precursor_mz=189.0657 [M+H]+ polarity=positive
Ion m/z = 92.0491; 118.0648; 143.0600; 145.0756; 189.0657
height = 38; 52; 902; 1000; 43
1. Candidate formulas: C10H8N2O2 (-0.8 ppm), C7H12ClF3 (+2.5 ppm), C5H9ClN6 (+3.7 ppm)
2. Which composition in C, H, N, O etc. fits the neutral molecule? C10H8N2O2
3. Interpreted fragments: 145.0756 C9H9N2+; 143.0600 C9H7N2+
4. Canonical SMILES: Cc1nc2ccccc2nc1C(=O)O
5. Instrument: Orbitrap ID-X
6. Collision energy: NCE 30%
